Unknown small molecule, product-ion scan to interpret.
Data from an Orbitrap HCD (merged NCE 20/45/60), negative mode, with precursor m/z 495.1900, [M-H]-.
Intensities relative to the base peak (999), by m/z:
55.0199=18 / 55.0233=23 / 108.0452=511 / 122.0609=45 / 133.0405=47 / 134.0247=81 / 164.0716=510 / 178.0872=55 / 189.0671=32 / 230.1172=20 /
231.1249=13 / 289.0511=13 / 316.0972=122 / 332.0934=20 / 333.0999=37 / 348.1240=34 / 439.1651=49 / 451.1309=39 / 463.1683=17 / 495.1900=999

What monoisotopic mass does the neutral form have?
496.1990
What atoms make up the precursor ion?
C25H28ClN6O3-
What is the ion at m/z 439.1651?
C22H24ClN6O2-
Provide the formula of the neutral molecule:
C25H29ClN6O3
Key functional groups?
amide, methoxy, tertiary amine, aniline nitrogen, benzene ring, piperazine, pyrimidine
Elucidated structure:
CCC(=O)Nc1cccc(Oc2nc(Nc3ccc(N4CCN(C)CC4)cc3OC)ncc2Cl)c1
